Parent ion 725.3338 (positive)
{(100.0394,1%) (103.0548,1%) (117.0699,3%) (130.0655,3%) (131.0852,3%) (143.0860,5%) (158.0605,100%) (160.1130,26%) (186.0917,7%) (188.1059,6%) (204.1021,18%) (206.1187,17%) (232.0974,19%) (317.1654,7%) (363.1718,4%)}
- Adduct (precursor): [2M+H]+
- Give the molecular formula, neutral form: C22H22N2O3
- Assign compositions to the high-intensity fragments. 232.0974 C13H14NO3+, 206.1187 C12H16NO2+, 204.1021 C12H14NO2+, 160.1130 C11H14N+, 158.0605 C10H8NO+
- Key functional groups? carboxylic acid, amide, benzene ring, indole, piperidine
- Proposed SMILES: Cc1ccc2cc(C(=O)N3CCC(C(=O)O)(c4ccccc4)CC3)[nH]c2c1
- MS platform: Bruker timsTOF Pro 2
- Collision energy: 60 eV
- CCS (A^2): 268.6
